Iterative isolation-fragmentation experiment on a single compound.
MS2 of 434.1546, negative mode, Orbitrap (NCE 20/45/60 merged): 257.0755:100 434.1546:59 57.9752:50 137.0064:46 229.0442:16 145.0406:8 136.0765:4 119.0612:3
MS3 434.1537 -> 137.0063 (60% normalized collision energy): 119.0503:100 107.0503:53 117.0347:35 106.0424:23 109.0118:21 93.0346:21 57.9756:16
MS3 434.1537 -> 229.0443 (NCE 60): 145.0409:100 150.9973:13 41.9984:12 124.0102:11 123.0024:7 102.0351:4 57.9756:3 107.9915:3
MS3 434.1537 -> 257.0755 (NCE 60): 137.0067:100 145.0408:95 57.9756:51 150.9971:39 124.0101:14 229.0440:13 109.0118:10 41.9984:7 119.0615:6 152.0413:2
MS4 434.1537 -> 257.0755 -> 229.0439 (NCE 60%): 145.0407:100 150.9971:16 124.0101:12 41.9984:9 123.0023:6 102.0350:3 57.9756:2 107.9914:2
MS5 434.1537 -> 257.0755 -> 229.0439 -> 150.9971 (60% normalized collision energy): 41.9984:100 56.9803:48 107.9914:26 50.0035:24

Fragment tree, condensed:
C24H24N3O3S- -(C12H15NO2)-> C12H9N2OS-
C24H24N3O3S- -(C10H11NO2)-> C14H13N2OS- -(C2H4)-> C12H9N2OS- -(C6H6)-> C6H3N2OS-
1. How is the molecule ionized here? [M-H]-
2. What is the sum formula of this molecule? C24H25N3O3S
3. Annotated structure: COc1ccccc1CCNC(=O)C1CCCc2sc(NC(=O)c3ccccc3)nc21
